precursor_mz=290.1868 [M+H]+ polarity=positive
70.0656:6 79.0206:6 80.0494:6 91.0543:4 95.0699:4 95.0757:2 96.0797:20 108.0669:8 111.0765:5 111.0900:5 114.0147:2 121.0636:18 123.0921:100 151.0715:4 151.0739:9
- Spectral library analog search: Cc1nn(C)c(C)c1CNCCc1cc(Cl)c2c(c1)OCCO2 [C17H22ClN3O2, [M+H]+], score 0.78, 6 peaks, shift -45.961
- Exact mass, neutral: 289.1790
- Candidate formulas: C9H23N9S (-0.7 ppm), C16H23N3O2 (+1.7 ppm), C13H24FN3O3 (-2.2 ppm); 9 CHNOPSFCl formulas within 10 ppm
- Proposed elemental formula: C16H23N3O2
- functional_groups: methoxy; secondary amine; benzene ring; pyrazole
- Molecular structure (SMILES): COc1ccc(OC)c(CNCc2c(C)nn(C)c2C)c1
- Instrument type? Bruker timsTOF Pro 2
- Energy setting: 40 eV
- CCS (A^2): 162.7
